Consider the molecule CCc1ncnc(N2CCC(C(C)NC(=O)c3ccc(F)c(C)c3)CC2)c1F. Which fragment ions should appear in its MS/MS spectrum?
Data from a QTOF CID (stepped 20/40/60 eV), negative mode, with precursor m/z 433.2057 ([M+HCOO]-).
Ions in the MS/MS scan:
DOMINANT: 387.201 [C21H25F2N4O-]
INTERMEDIATE: 234.142 [C13H17FN3-], 152.051 [C8H7FNO-], 140.063 [C6H7FN3-]
MINOR: 208.125 [C11H15FN3-]
CCS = 212.2
